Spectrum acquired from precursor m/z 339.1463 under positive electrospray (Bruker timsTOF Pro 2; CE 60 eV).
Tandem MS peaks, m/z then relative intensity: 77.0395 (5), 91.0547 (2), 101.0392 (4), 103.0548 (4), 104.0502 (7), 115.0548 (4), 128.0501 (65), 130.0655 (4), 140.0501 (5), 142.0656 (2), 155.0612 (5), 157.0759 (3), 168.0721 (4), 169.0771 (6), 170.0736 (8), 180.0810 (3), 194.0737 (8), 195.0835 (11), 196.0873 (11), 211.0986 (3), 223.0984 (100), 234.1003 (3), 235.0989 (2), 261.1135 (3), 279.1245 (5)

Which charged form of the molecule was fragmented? [M+H]+
Q: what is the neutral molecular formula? C18H18N4O3
Which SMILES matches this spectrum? COC1(C(=O)O)CCN(c2cc(-c3ccccc3)nc3ccnn23)C1
